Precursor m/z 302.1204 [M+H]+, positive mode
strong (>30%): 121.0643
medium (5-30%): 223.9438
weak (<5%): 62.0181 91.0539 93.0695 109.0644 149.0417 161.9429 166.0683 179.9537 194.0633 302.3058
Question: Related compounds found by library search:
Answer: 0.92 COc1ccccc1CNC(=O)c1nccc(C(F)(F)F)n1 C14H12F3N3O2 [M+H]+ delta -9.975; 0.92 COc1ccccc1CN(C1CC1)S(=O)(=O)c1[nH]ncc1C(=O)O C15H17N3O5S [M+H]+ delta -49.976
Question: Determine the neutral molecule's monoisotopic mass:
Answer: 301.1136
Question: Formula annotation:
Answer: C17H19NO2S
Question: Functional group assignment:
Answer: amide, methoxy, thioether, benzene ring
Question: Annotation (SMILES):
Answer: COc1ccccc1CNC(=O)CSc1ccc(C)cc1
Question: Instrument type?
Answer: Orbitrap ID-X
Question: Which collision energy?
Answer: NCE 20
